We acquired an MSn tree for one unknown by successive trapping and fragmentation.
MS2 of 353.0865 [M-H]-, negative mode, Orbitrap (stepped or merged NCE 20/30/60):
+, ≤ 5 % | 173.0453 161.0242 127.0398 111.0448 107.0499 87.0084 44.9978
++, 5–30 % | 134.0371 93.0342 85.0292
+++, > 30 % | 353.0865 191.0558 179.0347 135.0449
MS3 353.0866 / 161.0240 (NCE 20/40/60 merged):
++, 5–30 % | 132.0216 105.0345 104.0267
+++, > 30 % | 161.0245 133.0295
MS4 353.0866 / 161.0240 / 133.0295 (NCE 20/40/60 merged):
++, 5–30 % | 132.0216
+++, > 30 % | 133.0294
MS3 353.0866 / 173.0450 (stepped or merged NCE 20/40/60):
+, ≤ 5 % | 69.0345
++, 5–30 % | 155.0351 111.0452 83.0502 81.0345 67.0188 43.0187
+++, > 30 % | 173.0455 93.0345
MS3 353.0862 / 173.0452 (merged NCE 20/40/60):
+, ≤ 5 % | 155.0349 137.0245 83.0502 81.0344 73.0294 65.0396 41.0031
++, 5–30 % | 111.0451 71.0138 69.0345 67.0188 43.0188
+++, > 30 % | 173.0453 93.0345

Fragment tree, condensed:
C16H17O9-, minus C7H12O6 gives C9H5O3-, minus CO gives C8H5O2-
C16H17O9-, minus C9H8O4 gives C7H9O5-
C16H17O9-, minus C9H8O4 gives C7H9O5-
{"formula": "C16H18O9", "class": "Organic oxygen compounds > Organooxygen compounds > Alcohols and polyols", "smiles": "c1cc(O)c(O)cc1C=CC(=O)OC1CC(O)(C(=O)O)CC(O)C1O", "reported_from": "Malus pumila, Malus domestica, Hypericum perforatum, among others"}
